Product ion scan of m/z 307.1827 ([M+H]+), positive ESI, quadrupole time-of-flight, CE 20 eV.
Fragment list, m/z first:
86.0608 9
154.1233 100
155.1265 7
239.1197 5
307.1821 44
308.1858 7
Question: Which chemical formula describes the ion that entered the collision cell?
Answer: C17H24FN2O2+
Question: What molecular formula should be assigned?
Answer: C17H23FN2O2
Question: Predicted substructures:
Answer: amide; tertiary amine; benzene ring; morpholine; aryl fluoride
Question: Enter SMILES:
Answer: Cc1cc(F)cc(NC(=O)C2COCCN2C2CCCC2)c1
